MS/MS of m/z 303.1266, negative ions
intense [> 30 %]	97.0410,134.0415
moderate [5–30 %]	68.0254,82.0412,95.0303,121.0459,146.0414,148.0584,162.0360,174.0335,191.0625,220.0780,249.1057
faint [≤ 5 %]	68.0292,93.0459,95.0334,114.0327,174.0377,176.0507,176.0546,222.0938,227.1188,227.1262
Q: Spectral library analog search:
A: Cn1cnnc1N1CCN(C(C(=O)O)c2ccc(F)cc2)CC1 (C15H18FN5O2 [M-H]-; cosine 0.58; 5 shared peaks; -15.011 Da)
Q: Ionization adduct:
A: [M-H]-
Q: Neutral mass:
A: 304.1336
Q: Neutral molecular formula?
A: C15H17FN4O2
Q: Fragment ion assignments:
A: 148.0584 C9H7FN-; 146.0414 C9H5FN-; 134.0415 C8H5FN-
Q: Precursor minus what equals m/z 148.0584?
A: C6H9N3O2
Q: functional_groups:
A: amide, benzene ring, aryl fluoride
Q: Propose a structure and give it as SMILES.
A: O=C(Cn1ccnn1)NC1(c2cccc(F)c2)CCOCC1
Q: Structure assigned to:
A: N-[4-(3-fluorophenyl)oxan-4-yl]-2-(1H-1,2,3-triazol-1-yl)acetamide
Q: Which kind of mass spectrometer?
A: Bruker timsTOF Pro 2
Q: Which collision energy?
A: 40 eV
Q: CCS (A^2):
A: 168.3
